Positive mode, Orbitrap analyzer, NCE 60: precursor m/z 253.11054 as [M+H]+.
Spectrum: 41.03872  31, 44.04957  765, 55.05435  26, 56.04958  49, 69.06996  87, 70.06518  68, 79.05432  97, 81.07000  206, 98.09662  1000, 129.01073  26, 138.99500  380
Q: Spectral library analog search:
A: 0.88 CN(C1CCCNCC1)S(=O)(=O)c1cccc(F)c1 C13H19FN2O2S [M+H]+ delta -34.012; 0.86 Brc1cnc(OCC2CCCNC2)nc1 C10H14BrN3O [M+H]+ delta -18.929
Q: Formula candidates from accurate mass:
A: C10H20O5S (+0.5 ppm), C8H14F2N4O3 (-0.5 ppm), C13H17ClN2O (+1.3 ppm), C10H18ClFN2O2 (-3.3 ppm); 8 CHNOPSFCl formulas within 5 ppm
Q: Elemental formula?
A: C13H17ClN2O
Q: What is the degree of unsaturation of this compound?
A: 6
Q: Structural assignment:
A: O=C(NC1CCCNCC1)c1cccc(Cl)c1
Q: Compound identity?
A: N-(Azepan-4-yl)-3-chlorobenzamide
